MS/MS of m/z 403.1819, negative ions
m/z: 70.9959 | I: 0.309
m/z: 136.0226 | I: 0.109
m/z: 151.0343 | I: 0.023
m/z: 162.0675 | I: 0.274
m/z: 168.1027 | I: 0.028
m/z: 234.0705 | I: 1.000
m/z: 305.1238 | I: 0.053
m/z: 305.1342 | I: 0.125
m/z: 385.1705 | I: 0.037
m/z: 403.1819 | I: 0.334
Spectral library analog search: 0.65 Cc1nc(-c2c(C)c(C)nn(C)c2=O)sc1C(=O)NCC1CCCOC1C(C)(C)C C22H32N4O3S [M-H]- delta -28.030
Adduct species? [M-H]-
Write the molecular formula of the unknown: C20H28N4O3S
Precursor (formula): C20H27N4O3S-
Structure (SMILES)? Cc1nc(-c2c(C)c(C)nn(C)c2=O)sc1C(=O)NCC(O)C1CCCCC1
MS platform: Bruker timsTOF Pro 2
Which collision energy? 40 eV
Collision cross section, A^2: 219.4
